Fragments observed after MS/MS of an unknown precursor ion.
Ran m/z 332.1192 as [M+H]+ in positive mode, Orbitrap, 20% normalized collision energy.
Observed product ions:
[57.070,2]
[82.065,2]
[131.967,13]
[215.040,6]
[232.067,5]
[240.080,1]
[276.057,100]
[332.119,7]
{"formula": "C14H22ClN3O2S", "smiles": "CC(C)(C)OC(=O)NC1CCN(Cc2cnc(Cl)s2)CC1"}
